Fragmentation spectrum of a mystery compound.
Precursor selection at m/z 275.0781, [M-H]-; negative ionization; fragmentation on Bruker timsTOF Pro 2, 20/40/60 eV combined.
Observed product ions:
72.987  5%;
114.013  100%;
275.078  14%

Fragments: 114.013 C3H4N3S-
Formula: C10H14F2N4OS
Rdbe: 5
Groups: urea
Smiles: Cc1nnc(NC(=O)NCCC2CC(F)(F)C2)s1
Name: 3-[2-(3,3-difluorocyclobutyl)ethyl]-1-(5-methyl-1,3,4-thiadiazol-2-yl)urea
